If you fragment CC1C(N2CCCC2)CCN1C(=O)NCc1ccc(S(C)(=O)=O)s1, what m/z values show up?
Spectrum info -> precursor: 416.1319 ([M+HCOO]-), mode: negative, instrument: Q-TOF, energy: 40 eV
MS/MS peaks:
- 78.988|4 [CH3O2S-]
- 80.980|9 [C4HS-]
- 160.973|100 [C5H5O2S2-]
- 215.979|2 [C7H6NO3S2-]
- 290.131|12 [C15H20N3OS-]
